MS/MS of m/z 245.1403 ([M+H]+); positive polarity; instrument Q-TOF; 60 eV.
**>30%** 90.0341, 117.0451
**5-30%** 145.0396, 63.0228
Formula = C13H16N4O
Smiles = CC1CNCCN1C(=O)c1ccc2[nH]ncc2c1
